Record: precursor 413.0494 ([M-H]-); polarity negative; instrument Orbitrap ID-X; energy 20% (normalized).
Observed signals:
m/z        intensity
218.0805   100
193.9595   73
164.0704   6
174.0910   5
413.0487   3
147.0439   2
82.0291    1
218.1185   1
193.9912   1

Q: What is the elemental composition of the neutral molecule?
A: C20H19BrN2O3
Q: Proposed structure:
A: O=C(CCn1ccc2c(Br)cccc21)NC(Cc1ccccc1)C(=O)O
